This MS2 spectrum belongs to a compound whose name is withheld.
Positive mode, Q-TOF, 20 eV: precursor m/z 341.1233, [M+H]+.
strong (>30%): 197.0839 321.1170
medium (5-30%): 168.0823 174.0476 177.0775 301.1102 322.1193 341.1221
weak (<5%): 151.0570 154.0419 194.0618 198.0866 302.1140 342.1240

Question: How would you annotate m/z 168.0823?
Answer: C9H11FNO+
Question: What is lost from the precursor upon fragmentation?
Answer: FH (hydrogen fluoride) to 321.1170
Question: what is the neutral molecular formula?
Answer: C15H15F3N4O2
Question: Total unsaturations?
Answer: 9
Question: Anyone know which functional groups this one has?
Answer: urea, benzene ring, pyrazole, aryl fluoride
Question: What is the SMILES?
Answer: Cn1ncc(NC(=O)N2CCOc3cccc(F)c3C2)c1C(F)F
Question: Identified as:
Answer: N-[5-(difluoromethyl)-1-methyl-1H-pyrazol-4-yl]-6-fluoro-2,3,4,5-tetrahydro-1,4-benzoxazepine-4-carboxamide
